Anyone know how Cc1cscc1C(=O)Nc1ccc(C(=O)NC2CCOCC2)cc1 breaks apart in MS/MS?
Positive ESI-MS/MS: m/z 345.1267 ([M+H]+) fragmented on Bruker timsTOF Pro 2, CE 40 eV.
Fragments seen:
Small peaks: 97.0111
Mid-size peaks: 121.0288,127.0026,244.0433
Big peaks: 125.0060
CCS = 192.3
